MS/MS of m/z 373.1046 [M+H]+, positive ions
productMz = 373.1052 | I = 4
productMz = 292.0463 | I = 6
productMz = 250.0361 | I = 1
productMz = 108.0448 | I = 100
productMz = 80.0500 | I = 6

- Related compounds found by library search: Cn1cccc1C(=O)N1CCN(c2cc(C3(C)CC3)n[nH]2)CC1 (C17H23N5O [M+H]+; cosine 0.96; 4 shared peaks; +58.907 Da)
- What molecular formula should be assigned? C16H16ClF3N4O
- Main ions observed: 292.0463 C11H10ClF3N3O+; 108.0448 C6H6NO+; 80.0500 C5H6N+
- Interpret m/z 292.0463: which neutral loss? C5H7N
- Predicted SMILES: c1c(C(F)(F)F)cnc(N2CCN(C(=O)c3cccn3C)CC2)c1Cl
- Name: 1-[3-chloro-5-(trifluoromethyl)pyridin-2-yl]-4-(1-methyl-1H-pyrrole-2-carbonyl)piperazine
- Instrument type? Bruker timsTOF Pro 2
- Energy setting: 20/40/60 eV combined
- Collision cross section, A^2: 179.4
